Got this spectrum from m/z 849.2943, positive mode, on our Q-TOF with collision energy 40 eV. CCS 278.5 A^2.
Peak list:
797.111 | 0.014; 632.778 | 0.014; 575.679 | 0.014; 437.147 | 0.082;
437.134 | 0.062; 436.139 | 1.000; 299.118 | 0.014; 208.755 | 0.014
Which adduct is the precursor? [2M+Na]+. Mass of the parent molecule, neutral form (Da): 413.1522. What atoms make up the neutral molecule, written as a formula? C20H23N5O3S. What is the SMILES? Cc1nn(-c2ccc(S(N)(=O)=O)cc2)c(C)c1CCC(=O)NCc1ccncc1.
